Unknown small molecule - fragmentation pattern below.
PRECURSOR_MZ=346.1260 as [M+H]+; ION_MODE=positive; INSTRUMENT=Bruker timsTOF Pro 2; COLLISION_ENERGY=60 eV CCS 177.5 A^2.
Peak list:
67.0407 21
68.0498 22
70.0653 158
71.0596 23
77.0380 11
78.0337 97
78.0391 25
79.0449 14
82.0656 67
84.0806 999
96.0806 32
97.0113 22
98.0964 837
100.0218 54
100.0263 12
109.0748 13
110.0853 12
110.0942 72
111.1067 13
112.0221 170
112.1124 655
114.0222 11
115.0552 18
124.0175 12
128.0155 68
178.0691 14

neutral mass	345.1181
formula	C14H23N3O3S2
rdbe	5
groups	amide, tertiary amine, sulfonamide, pyrrolidine, thiophene
smiles	C(C)N1CCCC1CNS(=O)(=O)c1ccc(CNC(C)=O)s1
